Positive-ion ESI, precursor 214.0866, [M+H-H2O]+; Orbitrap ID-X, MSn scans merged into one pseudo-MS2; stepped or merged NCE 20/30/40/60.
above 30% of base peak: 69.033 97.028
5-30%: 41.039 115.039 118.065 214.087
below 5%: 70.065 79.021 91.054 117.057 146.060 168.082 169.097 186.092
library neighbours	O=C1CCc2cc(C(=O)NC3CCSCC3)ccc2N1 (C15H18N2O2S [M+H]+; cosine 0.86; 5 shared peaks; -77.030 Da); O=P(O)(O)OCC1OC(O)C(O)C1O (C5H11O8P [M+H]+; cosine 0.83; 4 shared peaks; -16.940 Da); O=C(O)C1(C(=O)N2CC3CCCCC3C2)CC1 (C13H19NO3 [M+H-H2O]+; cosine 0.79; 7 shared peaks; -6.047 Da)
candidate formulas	C13H13NO3 (+1.5 ppm), C11H15F2NS (+2.4 ppm), C8H16F3NOS (-2.5 ppm); 6 CHNOPSFCl formulas within 5 ppm
formula	C13H13NO3
fragments	118.065 C8H8N+, 97.028 C5H5O2+, 69.033 C4H5O+, 41.039 C3H5+
smiles	O=C(O)C1(C(=O)N2Cc3ccccc3C2)CC1
